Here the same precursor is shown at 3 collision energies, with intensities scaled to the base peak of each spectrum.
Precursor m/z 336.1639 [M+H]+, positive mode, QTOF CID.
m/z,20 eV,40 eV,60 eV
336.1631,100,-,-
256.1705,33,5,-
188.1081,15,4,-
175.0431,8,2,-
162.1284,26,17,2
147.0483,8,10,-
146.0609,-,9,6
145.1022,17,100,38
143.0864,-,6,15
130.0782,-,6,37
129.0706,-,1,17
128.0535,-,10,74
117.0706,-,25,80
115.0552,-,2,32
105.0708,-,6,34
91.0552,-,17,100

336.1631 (C18H26NO3S+) dominates at low energy and 91.0552 (C7H7+) at high energy.
{"fragments": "256.1705 C17H22NO+; 188.1081 C12H14NO+; 162.1284 C11H16N+; 145.1022 C11H13+; 143.0864 C11H11+; 130.0782 C10H10+; 129.0706 C10H9+; 117.0706 C9H9+", "formula": "C18H25NO3S", "smiles": "CC1CC(c2ccccc2)CN1C(=O)CC1(CS(C)(=O)=O)CC1"}
